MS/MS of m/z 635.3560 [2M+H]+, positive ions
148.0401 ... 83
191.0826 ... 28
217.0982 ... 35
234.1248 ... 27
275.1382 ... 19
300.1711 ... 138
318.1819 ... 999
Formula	C17H23N3O3
Fragments	318.1819 C17H24N3O3+; 300.1711 C17H22N3O2+; 148.0401 C8H6NO2+
Name	3-[4-(2-hydroxycyclopentyl)piperazine-1-carbonyl]benzamide
Smiles	NC(=O)c1cccc(C(=O)N2CCN(C3CCCC3O)CC2)c1
Instrument	Bruker timsTOF Pro 2
Collision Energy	20/40/60 eV combined
Ccs	252.5
